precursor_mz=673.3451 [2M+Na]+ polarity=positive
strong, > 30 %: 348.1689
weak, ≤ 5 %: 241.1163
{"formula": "C19H23N3O2", "precursor_ion": "C38H46N6NaO4+", "instrument": "Bruker timsTOF Pro 2", "collision_energy": "20/40/60 eV combined", "ccs": "274.9"}
